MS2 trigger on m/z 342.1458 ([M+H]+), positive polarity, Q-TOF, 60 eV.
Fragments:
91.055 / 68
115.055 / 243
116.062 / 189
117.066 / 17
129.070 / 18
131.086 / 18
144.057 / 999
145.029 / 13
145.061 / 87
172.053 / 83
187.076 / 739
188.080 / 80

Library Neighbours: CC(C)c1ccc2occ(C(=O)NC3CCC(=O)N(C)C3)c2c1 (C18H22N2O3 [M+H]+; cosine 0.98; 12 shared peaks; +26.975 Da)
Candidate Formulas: C11H19N9O2S (+0.8 ppm), C18H19N3O4 (+2.8 ppm), C11H21F6N3S (+7.3 ppm), C11H24FN5O2S2 (+8.7 ppm); 55 CHNOPSFCl formulas within 10 ppm
Formula: C18H19N3O4
Fragments: 187.076 C12H11O2+; 116.062 C9H8+; 115.055 C9H7+; 91.055 C7H7+
Groups: amide, benzene ring, morpholine, furan
Smiles: C1(c2ncon2)COCCN1C(=O)c1coc2ccc(C(C)C)cc12
